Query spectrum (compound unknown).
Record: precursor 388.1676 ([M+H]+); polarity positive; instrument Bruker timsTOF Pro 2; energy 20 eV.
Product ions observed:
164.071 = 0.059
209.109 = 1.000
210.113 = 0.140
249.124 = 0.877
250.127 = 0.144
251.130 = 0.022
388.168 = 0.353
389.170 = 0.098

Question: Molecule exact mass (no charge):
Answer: 387.1594
Question: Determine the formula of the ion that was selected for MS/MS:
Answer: C20H23FN3O4+
Question: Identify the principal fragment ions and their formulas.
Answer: 209.109 C11H14FN2O+
Question: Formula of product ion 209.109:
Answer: C11H14FN2O+
Question: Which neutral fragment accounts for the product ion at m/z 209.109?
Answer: C9H9NO3
Question: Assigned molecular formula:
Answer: C20H22FN3O4
Question: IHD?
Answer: 11
Question: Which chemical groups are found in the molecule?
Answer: amide; tertiary amine; benzene ring; aryl fluoride
Question: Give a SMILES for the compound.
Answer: CCN(CC(=O)Nc1ccc(F)cc1)CC(=O)Nc1ccc2c(c1)OCCO2
